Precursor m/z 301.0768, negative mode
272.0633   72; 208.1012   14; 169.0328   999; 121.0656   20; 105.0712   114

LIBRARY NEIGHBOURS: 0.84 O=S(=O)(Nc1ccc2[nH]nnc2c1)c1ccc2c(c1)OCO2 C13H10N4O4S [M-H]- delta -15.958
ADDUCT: [M-H]-
CANDIDATE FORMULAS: C12H8F2N8 (+0.3 ppm), C14H14N4O2S (+1.1 ppm), C11H21ClFO4P (-3.1 ppm), C15H15N2O3P (+6.8 ppm), C8H19ClN4O4S (+8.4 ppm); 51 CHNOPSFCl formulas within 10 ppm
FORMULA: C14H14N4O2S
FRAGMENTS: 169.0328 C8H9O2S-; 105.0712 C8H9-
GROUPS: aniline nitrogen, sulfonamide, benzene ring
SMILES: CCc1ccc(S(=O)(=O)Nc2ccc3[nH]nnc3c2)cc1
NAME: N-(1H-1,2,3-benzotriazol-5-yl)-4-ethylbenzene-1-sulfonamide
INSTRUMENT: Bruker timsTOF Pro 2
COLLISION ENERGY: 40 eV
CCS: 171.4
